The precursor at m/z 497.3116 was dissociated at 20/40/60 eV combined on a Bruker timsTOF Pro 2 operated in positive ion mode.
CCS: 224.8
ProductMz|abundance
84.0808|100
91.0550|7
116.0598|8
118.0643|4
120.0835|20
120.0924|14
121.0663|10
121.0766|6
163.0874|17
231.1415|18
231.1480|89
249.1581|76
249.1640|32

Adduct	[2M+H]+
Formula	C14H20N2O2
Precursor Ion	C28H41N4O4+
Diagnostic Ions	91.0550 = benzyl/tropylium
Smiles	CC1CC(NC(=O)NCc2cccc(CO)c2)C1
